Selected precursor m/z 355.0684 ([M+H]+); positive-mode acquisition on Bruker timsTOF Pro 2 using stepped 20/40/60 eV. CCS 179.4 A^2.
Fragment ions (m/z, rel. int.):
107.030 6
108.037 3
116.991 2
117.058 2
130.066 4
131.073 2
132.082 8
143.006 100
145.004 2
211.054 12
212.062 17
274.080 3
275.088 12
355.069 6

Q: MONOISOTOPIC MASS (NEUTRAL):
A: 354.0605
Q: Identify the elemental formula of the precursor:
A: C16H17ClFN2O2S+
Q: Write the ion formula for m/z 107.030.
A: C7H4F+
Q: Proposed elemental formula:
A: C16H16ClFN2O2S
Q: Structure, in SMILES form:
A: NS(=O)(=O)c1ccc2c(c1)N(Cc1ccc(Cl)c(F)c1)CCC2
Q: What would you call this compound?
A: 1-[(4-chloro-3-fluorophenyl)methyl]-1,2,3,4-tetrahydroquinoline-7-sulfonamide
